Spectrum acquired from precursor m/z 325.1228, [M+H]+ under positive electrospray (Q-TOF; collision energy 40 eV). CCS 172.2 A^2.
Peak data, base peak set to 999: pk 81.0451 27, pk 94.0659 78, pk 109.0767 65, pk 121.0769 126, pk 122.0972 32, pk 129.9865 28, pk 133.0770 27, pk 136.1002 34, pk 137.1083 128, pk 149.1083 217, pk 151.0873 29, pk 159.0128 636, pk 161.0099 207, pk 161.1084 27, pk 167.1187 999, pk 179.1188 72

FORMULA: C15H18ClFN4O
SMILES: CCn1cc(C2OCCC2CNc2ncc(Cl)cc2F)cn1
